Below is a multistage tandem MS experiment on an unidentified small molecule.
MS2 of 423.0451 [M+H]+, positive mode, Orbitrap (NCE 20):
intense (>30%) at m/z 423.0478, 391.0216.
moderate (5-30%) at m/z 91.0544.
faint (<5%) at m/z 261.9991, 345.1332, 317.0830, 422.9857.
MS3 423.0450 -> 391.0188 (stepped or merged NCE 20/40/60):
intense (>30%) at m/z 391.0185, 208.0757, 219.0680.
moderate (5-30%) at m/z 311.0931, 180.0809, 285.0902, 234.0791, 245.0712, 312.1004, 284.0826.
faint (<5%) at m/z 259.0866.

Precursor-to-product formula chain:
C20H16BrN4O2+ -(CH4O)-> C19H12BrN4O+
- Which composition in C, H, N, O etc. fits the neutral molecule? C20H15BrN4O2
- Identify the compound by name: METHYL 2-({6-BROMO-2-PHENYLIMIDAZO[1,2-A]PYRAZIN-3-YL}AMINO)BENZOATE
- Which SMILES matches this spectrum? COC(=O)c1ccccc1Nc1c(-c2ccccc2)nc2cnc(Br)cn12
